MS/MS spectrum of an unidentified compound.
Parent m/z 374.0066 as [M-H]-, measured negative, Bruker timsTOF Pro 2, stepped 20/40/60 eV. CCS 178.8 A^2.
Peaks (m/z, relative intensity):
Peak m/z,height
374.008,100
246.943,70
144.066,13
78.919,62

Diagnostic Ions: 78.919 = bromide
Formula: C14H18BrNO4S
Rdbe: 6
Groups: carboxylic acid; amide; morpholine; thiophene; aryl bromide
Smiles: O=C(O)CC1CN(C(=O)CCCc2ccc(Br)s2)CCO1
Name: 2-{4-[4-(5-bromothiophen-2-yl)butanoyl]morpholin-2-yl}acetic acid
